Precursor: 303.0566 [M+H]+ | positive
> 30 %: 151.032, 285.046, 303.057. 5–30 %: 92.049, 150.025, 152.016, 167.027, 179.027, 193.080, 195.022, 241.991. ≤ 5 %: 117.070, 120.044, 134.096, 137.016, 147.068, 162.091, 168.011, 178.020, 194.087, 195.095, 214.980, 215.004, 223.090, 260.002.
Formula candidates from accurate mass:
C11H15N2O4PS (+1.0 ppm), C7H12F2N4O5S (-1.1 ppm), C8H16FN2O5PS (-2.8 ppm), C15H8F2N2O3 (-3.2 ppm); 34 CHNOPSFCl formulas within 5 ppm
Formula:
C11H15N2O4PS
What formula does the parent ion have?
C11H16N2O4PS+
Peak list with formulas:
285.046 C11H14N2O3PS+; 179.027 C8H7N2OS+; 151.032 C7H7N2S+
Assigned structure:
o1c(-c2nc(N)sc2CC(C)C)ccc1P(=O)(O)O
Instrument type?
Orbitrap ID-X
CE:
merged NCE 20/45/60
